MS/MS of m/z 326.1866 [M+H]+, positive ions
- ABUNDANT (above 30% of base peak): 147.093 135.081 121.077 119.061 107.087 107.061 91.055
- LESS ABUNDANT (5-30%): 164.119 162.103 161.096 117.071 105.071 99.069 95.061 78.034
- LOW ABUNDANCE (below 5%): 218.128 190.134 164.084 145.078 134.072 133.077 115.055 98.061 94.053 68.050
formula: C19H23N3O2
fragments: 135.081 C9H11O+, 121.077 C7H9N2+, 119.061 C7H7N2+, 107.061 C6H7N2+, 91.055 C7H7+
name: 2-(4-methylphenoxy)-1-[4-(pyridin-2-yl)piperazin-1-yl]propan-1-one
smiles: Cc1ccc(OC(C)C(=O)N2CCN(c3ccccn3)CC2)cc1
instrument: Bruker timsTOF Pro 2
collision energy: 40 eV
ccs: 172.2
